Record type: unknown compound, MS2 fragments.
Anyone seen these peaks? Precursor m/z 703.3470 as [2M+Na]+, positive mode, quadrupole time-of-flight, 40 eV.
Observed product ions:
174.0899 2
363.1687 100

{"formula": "C20H24N2O3", "rdbe": "10", "groups": "alcohol; urea; benzene ring", "smiles": "CC(NC(=O)NC(CO)Cc1ccccc1)C1COc2ccccc21"}
